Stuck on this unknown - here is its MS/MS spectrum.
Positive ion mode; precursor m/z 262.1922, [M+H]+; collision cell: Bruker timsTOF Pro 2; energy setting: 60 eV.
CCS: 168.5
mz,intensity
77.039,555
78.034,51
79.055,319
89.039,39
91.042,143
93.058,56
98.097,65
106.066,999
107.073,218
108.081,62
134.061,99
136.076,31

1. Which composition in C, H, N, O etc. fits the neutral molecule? C15H23N3O
2. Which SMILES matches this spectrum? c1cc(C(=O)N2CCC(CNC)CC2)c(C)nc1C
